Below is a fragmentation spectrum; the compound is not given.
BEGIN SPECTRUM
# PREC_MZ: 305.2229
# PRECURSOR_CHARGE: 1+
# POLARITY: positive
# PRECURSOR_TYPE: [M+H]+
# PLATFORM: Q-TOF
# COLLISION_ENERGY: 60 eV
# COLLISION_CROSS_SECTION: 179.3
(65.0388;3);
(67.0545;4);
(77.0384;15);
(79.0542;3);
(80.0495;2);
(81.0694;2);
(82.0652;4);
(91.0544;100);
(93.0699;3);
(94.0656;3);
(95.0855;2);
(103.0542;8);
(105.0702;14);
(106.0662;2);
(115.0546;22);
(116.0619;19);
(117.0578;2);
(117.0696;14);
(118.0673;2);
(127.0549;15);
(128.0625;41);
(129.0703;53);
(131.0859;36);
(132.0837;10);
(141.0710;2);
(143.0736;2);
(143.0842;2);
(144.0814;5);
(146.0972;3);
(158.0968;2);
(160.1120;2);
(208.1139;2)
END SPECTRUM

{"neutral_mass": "304.2151", "precursor_ion": "C18H29N2O2+", "fragments": "131.0859 C10H11+, 129.0703 C10H9+, 128.0625 C10H8+, 115.0546 C9H7+, 91.0544 C7H7+", "formula": "C18H28N2O2", "smiles": "NCC1CN(CC(O)CC2(O)CCC2)CC1c1ccccc1"}
